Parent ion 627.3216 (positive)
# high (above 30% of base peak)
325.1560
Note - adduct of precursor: [2M+Na]+. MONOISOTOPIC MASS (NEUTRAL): 302.1664. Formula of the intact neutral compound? C14H26N2O3S. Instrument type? Bruker timsTOF Pro 2. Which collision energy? 20 eV. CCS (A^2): 240.9.
